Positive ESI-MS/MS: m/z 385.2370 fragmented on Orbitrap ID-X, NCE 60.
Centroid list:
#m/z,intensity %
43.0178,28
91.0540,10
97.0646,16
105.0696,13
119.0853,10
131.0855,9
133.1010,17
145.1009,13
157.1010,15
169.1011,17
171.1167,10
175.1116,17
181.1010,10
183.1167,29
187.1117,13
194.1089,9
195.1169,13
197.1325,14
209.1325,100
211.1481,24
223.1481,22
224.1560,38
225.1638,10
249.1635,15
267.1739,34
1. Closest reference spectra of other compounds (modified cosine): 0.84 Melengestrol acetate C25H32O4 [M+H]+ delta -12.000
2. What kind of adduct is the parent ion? [M+H]+
3. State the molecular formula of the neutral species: C24H32O4
4. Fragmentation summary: 267.1739 C19H23O+; 224.1560 C17H20+; 223.1481 C17H19+; 211.1481 C16H19+; 209.1325 C16H17+; 183.1167 C14H15+; 169.1011 C13H13+; 43.0178 C2H3O+
5. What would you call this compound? Megestrol acetate
6. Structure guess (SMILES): CC(=O)OC1(C(C)=O)CCC2C3C=C(C)C4=CC(=O)CCC4(C)C3CCC21C
